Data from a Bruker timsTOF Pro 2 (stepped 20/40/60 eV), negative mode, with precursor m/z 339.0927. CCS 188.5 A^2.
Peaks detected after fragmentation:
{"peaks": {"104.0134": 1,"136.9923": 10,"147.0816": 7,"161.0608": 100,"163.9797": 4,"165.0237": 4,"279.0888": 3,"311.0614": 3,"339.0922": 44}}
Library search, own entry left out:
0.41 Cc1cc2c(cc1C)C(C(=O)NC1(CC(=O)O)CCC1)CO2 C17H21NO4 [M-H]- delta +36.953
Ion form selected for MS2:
[M-H]-
What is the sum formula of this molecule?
C17H16N4O2S
Top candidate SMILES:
Cc1cc2c(cc1C)C(C(=O)Nc1nc3n(c1C#N)CCS3)CO2
